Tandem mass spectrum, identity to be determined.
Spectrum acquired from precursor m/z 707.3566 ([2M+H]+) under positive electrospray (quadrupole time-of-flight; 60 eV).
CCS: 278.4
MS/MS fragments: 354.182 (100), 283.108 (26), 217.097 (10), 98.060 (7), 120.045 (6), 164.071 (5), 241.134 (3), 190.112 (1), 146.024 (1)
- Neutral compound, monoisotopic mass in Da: 353.1739
- What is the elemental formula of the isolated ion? C40H47N6O6+
- What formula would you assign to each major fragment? 354.182 C20H24N3O3+, 283.108 C16H15N2O3+, 217.097 C12H13N2O2+, 164.071 C9H10NO2+, 120.045 C7H6NO+, 98.060 C5H8NO+
- Assign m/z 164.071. C9H10NO2+
- Top-ranked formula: C20H23N3O3
- Index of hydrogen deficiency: 11
- Substructures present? amide, benzene ring, pyrrolidine
- Suggested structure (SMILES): O=C(Nc1ccc(C(=O)N2CCCC2)cc1)c1noc2c1CCCCC2
